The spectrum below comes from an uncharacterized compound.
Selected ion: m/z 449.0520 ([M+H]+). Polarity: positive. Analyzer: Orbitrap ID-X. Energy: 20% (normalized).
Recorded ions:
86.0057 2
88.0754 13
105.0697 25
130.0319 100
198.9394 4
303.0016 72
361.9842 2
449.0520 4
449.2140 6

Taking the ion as [M+H]+, the neutral mass is 449.0520 - 1.0073 = 448.0447 Da.
Allowing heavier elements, C20H21BrN2O3S fits at -2.0 ppm (RDBE 11).
Assign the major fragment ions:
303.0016 C15H12BrO2+, loss of C5H10N2OS
198.9394 C7H4BrO2+, loss of C13H18N2OS
130.0319 C5H8NOS+, loss of C15H14BrNO2
105.0697 C8H9+, loss of C12H13BrN2O3S
88.0754 C4H10NO+, loss of C16H12BrNO2S
The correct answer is 3-bromo-N-(4-morpholinylcarbothioyl)-4-(2-phenylethoxy)benzamide, C20H21BrN2O3S, SMILES O=C(NC(=S)N1CCOCC1)c1ccc(OCCc2ccccc2)c(Br)c1.
